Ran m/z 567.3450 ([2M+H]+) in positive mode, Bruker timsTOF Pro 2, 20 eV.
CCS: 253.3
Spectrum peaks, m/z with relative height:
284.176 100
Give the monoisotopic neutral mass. 283.1685
Formula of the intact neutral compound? C17H21N3O
Give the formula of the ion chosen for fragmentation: C34H43N6O2+
